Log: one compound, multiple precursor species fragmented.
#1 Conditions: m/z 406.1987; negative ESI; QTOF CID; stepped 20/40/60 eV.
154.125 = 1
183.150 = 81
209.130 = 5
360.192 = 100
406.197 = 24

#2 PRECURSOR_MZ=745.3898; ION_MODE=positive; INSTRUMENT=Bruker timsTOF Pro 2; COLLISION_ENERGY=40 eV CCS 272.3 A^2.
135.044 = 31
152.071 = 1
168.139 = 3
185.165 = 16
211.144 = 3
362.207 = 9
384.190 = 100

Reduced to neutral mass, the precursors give 361.2005 from 406.1987 as [M+HCOO]-, 361.2003 from 745.3898 as [2M+Na]+.
1. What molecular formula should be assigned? C19H27N3O4
2. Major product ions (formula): from the [M+HCOO]- precursor, 360.192 C19H26N3O4-; 209.130 C11H17N2O2-; 183.150 C10H19N2O-
3. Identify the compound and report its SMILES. O=C(CC1CCCCC1)NCCNC(=O)NCc1ccc2c(c1)OCO2
